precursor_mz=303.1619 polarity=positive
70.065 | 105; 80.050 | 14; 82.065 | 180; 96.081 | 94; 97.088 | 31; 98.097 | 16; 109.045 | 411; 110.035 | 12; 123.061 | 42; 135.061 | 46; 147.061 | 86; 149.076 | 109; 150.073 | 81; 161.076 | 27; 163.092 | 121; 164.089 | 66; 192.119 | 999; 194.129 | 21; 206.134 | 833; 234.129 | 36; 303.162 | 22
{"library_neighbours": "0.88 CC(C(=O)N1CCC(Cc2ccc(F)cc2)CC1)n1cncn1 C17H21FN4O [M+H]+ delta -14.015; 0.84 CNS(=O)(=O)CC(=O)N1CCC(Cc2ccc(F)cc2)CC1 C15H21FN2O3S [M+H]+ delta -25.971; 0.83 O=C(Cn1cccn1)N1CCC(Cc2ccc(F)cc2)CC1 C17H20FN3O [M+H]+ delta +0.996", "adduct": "[M+H]+", "candidate_formulas": "C16H19FN4O (+1.1 ppm), C18H23ClN2 (-1.2 ppm), C19H18N4 (+4.9 ppm), C10H21F3N4O3 (-6.5 ppm); 24 CHNOPSFCl formulas within 10 ppm", "formula": "C16H19FN4O", "diagnostic_ions": "109.045 = fluorobenzyl", "rdbe": "9", "smiles": "O=C(Cn1cncn1)N1CCC(Cc2ccc(F)cc2)CC1", "instrument": "Bruker timsTOF Pro 2", "collision_energy": "40 eV", "ccs": "180.3"}
